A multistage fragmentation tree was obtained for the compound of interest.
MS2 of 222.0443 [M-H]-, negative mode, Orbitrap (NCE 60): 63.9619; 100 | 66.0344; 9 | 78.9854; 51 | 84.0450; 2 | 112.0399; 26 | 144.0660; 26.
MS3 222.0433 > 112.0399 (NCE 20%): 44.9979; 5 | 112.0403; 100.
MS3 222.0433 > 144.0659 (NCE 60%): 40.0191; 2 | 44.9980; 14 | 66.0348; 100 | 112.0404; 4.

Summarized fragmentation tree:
C7H12NO5S- -(C2H6O3S)-> C5H6NO2-
C7H12NO5S- -(CH2O2S)-> C6H10NO3-
Candidate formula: C7H13NO5S
Predicted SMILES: COC1CC(C(=O)O)N(S(C)(=O)=O)C1
